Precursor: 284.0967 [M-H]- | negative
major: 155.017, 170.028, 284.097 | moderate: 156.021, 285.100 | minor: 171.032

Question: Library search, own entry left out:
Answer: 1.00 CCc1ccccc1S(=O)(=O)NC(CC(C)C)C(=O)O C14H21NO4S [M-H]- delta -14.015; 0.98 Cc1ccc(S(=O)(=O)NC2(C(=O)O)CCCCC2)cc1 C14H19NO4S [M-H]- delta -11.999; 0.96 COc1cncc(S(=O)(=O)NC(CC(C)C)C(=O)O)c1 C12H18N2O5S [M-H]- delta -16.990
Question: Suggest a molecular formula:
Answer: C13H19NO4S
Question: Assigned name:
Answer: 4-methyl-2-(4-methylbenzenesulfonamido)pentanoic acid
Question: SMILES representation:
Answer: Cc1ccc(S(=O)(=O)NC(CC(C)C)C(=O)O)cc1
Question: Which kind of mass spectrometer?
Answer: Bruker timsTOF Pro 2
Question: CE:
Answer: 20 eV
Question: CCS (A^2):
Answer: 167.3
